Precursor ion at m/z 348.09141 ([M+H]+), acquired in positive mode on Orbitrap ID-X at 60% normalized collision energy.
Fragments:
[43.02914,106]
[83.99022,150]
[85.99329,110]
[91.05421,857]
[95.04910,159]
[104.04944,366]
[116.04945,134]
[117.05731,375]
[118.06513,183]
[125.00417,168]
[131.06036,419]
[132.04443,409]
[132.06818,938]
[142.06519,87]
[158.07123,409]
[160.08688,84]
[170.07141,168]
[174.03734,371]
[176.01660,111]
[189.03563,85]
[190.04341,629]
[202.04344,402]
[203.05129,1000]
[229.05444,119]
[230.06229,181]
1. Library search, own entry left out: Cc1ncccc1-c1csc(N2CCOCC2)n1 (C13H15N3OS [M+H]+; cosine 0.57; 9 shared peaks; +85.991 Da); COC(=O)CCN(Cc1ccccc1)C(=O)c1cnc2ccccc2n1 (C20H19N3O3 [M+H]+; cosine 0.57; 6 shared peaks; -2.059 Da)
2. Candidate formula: C18H13N5OS
3. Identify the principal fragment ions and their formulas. 132.04443 C8H6NO+; 104.04944 C7H6N+; 91.05421 C7H7+
4. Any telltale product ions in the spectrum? 91.05421 = benzyl/tropylium
5. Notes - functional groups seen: benzene ring
6. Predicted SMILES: c1ccc(Cc2nnc3sc(Cc4noc5ccccc45)nn23)cc1
